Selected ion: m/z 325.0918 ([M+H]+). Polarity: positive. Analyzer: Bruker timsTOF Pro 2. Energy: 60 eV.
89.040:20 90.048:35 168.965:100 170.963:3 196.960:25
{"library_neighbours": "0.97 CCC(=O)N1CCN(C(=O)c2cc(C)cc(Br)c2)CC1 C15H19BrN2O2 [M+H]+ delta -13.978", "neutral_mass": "324.0837", "formula": "C15H21BrN2O", "fragments": "196.960 C8H6BrO+, 168.965 C7H6Br+, 90.048 C7H6+, 89.040 C7H5+", "groups": "amide; primary amine; benzene ring; piperidine; aryl bromide", "smiles": "Brc1cccc(C(=O)N2CCCC(C(C)N)C2)c1C"}
